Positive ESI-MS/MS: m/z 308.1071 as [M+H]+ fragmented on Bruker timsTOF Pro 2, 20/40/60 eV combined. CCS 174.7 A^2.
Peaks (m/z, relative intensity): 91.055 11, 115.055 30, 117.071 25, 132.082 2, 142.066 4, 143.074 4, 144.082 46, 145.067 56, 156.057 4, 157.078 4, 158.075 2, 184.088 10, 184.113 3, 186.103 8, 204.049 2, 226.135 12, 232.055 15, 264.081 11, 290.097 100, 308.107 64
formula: C14H17N3O3S
smiles: CC(O)CS(=O)(=O)c1nc(-c2ccc3c(c2)CCC3)n[nH]1
